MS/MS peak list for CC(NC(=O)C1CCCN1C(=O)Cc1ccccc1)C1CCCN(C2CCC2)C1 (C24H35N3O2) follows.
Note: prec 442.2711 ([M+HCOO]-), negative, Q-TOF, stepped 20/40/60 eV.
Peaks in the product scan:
strong (>30%): 278.222 396.263
medium (5-30%): 276.210 339.191 397.271 412.263
